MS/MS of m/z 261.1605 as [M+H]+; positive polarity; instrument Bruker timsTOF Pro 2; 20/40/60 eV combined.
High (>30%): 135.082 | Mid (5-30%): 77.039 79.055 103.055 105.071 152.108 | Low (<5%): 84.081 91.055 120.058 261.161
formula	C15H20N2O2
smiles	C#CC(CC)NC(=O)NCCc1ccccc1OC
